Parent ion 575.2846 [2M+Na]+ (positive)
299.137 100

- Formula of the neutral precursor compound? C15H20N2O3
- Precursor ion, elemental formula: C30H40N4NaO6+
- Which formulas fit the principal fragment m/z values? 299.137 C15H20N2NaO3+
- Instrument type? Bruker timsTOF Pro 2
- Collision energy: 40 eV
- Collision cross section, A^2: 246.1
